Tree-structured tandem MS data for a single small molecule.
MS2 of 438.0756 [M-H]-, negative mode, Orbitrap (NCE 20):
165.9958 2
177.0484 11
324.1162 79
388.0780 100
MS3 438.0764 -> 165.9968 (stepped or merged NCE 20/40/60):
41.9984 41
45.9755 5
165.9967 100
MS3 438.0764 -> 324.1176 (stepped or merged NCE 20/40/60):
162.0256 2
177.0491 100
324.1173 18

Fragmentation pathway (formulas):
C19H18F2N3O3S2- -(C12H14F2N2OS)-> C7H4NO2S-
C19H18F2N3O3S2- -(CF2O2S)-> C18H18N3OS-
1. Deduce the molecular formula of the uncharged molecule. C19H19F2N3O3S2
2. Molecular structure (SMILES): Cc1nn(CCNC(=O)c2ccccc2S(=O)(=O)C(F)F)c(C)c1-c1ccsc1
